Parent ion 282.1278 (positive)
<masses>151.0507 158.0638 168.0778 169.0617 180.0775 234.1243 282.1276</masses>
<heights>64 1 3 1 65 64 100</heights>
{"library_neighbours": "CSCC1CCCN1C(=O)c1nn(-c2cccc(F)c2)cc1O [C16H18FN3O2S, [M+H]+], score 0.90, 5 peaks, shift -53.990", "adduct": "[M+H]+", "formula": "C13H19N3O2S", "fragments": "234.1243 C12H16N3O2+; 180.0775 C8H10N3O2+; 151.0507 C7H7N2O2+", "groups": "amide, thioether, pyrrolidine, imidazole", "smiles": "CSCC1CCCN1C(=O)c1cn2c(n1)COCC2", "instrument": "Bruker timsTOF Pro 2", "collision_energy": "20 eV", "ccs": "164.1"}
